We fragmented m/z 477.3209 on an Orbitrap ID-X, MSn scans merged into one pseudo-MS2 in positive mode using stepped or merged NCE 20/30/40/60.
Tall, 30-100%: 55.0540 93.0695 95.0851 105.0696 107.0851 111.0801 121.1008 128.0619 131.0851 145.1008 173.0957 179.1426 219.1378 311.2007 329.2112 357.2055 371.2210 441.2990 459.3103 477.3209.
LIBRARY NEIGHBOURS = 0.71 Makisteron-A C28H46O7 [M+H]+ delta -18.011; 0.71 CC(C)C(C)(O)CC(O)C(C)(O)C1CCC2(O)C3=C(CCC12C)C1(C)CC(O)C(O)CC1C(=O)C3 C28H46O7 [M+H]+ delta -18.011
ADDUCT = [M+H]+
FORMULA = C28H44O6
CLASS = Lipids and lipid-like molecules > Steroids and steroid derivatives > Bile acids, alcohols and derivatives
SMILES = OC1CC2(C)C(CC1O)C(=O)C=C1C2CCC2(C)C(C(C)(O)C(O)CC(=C)C(C)C)CCC12O
NAME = Ergosta-7,24(28)-dien-6-one, 2,3,14,20,22-pentahydroxy-, (2beta,3beta,5beta,22R)-
MAIN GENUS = Polyporus
